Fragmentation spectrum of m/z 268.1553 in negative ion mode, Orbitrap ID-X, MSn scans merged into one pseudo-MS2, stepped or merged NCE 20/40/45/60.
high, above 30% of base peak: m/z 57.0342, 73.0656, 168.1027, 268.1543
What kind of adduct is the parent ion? [M-H]-
What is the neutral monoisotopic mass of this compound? 269.1627
Possible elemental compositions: C14H23NO4 (-0.5 ppm), C7H23N7O2S (-3.0 ppm), C8H24N5O3P (+3.3 ppm), C11H24FNO5 (-4.7 ppm); 7 CHNOPSFCl formulas within 5 ppm
From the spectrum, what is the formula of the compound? C14H23NO4
Q: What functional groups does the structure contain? carboxylic acid; carbamate; pyrrolidine
Tentative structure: CC(C)(C)OC(=O)N1CC(C(=O)O)C2(CCCC2)C1
